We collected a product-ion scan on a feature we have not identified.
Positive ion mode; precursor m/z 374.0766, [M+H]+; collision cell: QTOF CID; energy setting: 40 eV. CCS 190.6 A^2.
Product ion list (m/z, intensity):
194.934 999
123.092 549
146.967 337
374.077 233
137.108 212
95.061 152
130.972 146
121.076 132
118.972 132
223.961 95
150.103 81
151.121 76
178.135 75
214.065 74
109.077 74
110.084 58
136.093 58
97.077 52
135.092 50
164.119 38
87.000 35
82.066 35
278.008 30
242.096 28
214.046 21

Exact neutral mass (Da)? 373.0685
Suggest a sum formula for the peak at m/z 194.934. C5H4ClO2S2+
From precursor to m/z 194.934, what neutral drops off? C10H17N3
Formula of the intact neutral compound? C15H20ClN3O2S2
Identify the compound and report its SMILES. CCn1nccc1C1CCN(S(=O)(=O)c2cc(C)c(Cl)s2)CC1
